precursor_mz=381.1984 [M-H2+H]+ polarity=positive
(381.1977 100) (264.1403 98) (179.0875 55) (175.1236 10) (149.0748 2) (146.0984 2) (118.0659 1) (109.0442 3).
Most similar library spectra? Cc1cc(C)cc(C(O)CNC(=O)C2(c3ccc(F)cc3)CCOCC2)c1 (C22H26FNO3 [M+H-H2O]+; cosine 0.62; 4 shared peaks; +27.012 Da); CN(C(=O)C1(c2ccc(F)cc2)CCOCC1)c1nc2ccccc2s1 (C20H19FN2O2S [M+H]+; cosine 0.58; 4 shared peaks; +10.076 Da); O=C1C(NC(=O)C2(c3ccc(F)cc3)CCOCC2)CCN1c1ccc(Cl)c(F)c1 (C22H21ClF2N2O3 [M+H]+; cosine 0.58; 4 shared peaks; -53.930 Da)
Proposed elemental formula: C23H27FN2O2
Q: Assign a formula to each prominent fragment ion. 264.1403 C15H19FNO2+, 179.0875 C11H12FO+, 109.0442 C7H6F+
Proposed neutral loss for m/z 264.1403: C8H7N
Propose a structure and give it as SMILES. CC(CNC(=O)C1(c2ccc(F)cc2)CCOCC1)N1CCc2ccccc21
Instrument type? Bruker timsTOF Pro 2
Collision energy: 20 eV
Collision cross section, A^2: 182.1
